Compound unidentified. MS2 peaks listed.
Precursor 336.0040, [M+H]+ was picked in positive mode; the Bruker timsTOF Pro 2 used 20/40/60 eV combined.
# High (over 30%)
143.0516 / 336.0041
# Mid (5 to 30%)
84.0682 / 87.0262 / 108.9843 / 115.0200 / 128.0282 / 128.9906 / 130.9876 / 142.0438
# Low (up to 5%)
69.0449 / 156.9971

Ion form [M+H]+; neutral M computed as 336.0040 - 1.0073 = 334.9967.
formula_candidates=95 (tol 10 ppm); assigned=C11H11ClFN3O2S2; error=+0.6 ppm; rdbe=7
Breaking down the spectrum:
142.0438 C5H8N3S+, loss of C6H4ClFO2S
128.9906 C6H3ClF+, loss of C5H9N3O2S2
128.0282 C4H6N3S+, loss of C7H6ClFO2S
108.9843 C6H2Cl+, loss of C5H10FN3O2S2
Output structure CC(C)c1nnc(NS(=O)(=O)c2cc(F)ccc2Cl)s1, formula C11H11ClFN3O2S2.
